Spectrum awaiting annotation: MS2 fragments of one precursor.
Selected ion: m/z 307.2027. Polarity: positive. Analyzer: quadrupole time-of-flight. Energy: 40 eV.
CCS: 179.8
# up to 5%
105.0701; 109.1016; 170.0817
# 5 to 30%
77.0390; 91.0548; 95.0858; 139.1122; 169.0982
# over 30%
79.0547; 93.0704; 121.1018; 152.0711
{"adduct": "[M+H]+", "precursor_ion": "C17H27N2O3+", "formula": "C17H26N2O3", "groups": "amide", "smiles": "CC(C)(C)c1cc(C(=O)NC2CCOC23CCCCC3)no1"}
